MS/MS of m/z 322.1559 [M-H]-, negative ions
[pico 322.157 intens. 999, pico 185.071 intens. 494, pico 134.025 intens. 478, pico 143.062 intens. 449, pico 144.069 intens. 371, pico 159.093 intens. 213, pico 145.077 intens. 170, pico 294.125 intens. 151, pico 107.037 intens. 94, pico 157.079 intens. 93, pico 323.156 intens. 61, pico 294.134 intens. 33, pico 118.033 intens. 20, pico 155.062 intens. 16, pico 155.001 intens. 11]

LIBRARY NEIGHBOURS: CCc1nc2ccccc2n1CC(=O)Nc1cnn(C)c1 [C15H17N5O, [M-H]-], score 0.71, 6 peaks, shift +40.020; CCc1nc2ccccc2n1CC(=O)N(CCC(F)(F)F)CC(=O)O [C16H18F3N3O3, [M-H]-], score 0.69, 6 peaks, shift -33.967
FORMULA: C19H21N3O2
SMILES: c1ccc(NC(=O)Cn2c(CC)nc3ccccc32)c(OCC)c1
INSTRUMENT: Bruker timsTOF Pro 2
COLLISION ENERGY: 20/40/60 eV combined
CCS: 177.6
